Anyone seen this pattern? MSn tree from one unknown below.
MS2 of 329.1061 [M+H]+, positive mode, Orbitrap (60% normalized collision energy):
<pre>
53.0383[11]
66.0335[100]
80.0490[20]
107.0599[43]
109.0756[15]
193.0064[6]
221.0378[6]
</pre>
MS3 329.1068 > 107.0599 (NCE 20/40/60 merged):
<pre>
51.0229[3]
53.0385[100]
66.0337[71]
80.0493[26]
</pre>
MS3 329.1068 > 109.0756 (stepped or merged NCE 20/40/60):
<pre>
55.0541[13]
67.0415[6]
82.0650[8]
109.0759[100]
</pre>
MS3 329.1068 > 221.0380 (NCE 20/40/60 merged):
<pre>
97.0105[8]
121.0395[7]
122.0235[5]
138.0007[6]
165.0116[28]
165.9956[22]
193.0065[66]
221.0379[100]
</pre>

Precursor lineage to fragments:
C16H17N4O2S+ -(C10H10N2O2S)-> C6H7N2+
C16H17N4O2S+ -(C10H8N2O2S)-> C6H9N2+
C16H17N4O2S+ -(C6H8N2)-> C10H9N2O2S+
From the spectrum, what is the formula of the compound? C16H16N4O2S
Canonical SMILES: CCOc1ccc2nc(NC(=O)c3ncnc(C)c3C)sc2c1
